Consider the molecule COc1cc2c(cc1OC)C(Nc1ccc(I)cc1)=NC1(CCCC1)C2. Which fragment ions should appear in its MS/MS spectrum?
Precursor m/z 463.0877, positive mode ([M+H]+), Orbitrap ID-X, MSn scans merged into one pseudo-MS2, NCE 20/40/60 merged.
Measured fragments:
S, > 30 %: 132.044 [C8H6NO+] 152.062 153.070 176.071 [C10H10NO2+] 181.065 196.088 [C14H12O+] 244.133 [C15H18NO2+] 244.957 [C7H6IN2+]. M, 5–30 %: 76.031 [C6H4+] 118.052 [C7H6N2+] 130.029 463.088 [C21H24IN2O2+].
